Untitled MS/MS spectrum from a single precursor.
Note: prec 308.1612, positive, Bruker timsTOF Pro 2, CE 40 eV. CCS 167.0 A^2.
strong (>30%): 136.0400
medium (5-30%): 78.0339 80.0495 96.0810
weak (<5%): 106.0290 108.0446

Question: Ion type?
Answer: [M+H]+
Question: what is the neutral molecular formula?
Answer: C15H21N3O4
Question: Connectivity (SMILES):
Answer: CNC(=O)CC1(O)CCCN(C(=O)c2cccnc2OC)C1
Question: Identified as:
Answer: 2-[3-hydroxy-1-(2-methoxypyridine-3-carbonyl)piperidin-3-yl]-N-methylacetamide
